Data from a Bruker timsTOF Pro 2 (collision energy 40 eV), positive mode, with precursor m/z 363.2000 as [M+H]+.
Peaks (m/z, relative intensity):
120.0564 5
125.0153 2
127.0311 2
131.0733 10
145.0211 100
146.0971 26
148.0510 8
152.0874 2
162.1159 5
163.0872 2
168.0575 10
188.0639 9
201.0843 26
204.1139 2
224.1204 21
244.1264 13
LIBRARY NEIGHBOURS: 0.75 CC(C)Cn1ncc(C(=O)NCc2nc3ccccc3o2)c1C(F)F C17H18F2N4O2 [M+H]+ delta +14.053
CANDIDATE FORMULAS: C14H30N6OS2 (+1.3 ppm), C19H24F2N4O (+2.5 ppm), C21H27FO4 (+9.3 ppm); 47 CHNOPSFCl formulas within 10 ppm
FORMULA: C19H24F2N4O
GROUPS: amide; aniline nitrogen; benzene ring; pyrazole
SMILES: CC(C)Cn1ncc(C(=O)N2CCN(C)c3ccccc3C2)c1C(F)F
